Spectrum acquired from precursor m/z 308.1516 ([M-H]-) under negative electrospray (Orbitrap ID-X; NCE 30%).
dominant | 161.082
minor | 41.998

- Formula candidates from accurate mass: C17H19N5O (-0.3 ppm), C9H21ClFN9 (-1.2 ppm), C9H23N7O3S (+1.8 ppm), C14H25F2NO2S (+4.8 ppm); 11 CHNOPSFCl formulas within 5 ppm
- What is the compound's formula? C17H19N5O
- Which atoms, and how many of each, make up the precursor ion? C17H18N5O-
- Characteristic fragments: 41.998 = cyanate
- Compound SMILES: CCc1nc2c(NC(=O)NCCc3ccccc3)cccn2n1
- Title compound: 3-{2-ETHYL-[1,2,4]TRIAZOLO[1,5-A]PYRIDIN-8-YL}-1-(2-PHENYLETHYL)UREA
